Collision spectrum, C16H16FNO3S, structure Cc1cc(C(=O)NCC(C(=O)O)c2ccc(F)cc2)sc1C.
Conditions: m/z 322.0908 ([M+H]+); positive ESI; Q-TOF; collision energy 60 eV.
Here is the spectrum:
- ion 67.055: 26
- ion 77.039: 7 "C6H5+"
- ion 78.046: 3 "C6H6+"
- ion 101.039: 2 "C8H5+"
- ion 111.028: 10
- ion 121.046: 4 "C8H6F+"
- ion 139.022: 100
- ion 141.018: 6
CCS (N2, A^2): 172.4
